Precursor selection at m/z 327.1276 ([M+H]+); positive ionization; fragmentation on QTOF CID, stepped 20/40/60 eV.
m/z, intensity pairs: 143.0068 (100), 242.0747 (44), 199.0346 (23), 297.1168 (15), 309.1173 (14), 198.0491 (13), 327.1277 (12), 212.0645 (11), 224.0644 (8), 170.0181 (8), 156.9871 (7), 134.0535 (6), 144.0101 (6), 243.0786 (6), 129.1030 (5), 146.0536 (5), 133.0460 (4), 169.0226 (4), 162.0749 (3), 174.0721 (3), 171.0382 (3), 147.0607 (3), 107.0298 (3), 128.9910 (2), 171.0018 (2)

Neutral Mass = 326.1197
Precursor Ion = C16H21ClFN2O2+
Fragments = 309.1173 C16H19ClFN2O+, 297.1168 C15H19ClFN2O+, 242.0747 C12H14ClFNO+, 199.0346 C10H9ClFO+, 143.0068 C7H5ClF+
Neutral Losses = H2O (water) to 309.1173, CH2O (formaldehyde) to 297.1168
Formula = C16H20ClFN2O2
Groups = amide; secondary amine; benzene ring; aryl fluoride; aryl chloride
Name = 2-{[2-(4-chloro-3-fluorophenyl)oxolan-3-yl]amino}-N-(prop-2-en-1-yl)propanamide
Smiles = c1cc(C2OCCC2NC(C)C(=O)NCC=C)cc(F)c1Cl
